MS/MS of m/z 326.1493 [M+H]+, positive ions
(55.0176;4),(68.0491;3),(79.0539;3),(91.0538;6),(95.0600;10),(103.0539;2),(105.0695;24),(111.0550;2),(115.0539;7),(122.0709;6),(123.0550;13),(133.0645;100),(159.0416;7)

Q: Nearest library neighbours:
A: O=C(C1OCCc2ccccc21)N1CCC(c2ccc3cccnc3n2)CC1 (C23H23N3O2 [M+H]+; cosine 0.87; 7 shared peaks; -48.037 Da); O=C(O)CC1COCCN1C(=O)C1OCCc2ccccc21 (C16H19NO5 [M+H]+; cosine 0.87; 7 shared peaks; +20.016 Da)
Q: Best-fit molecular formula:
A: C18H19N3O3
Q: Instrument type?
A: Orbitrap ID-X
Q: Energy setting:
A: 60% (normalized)
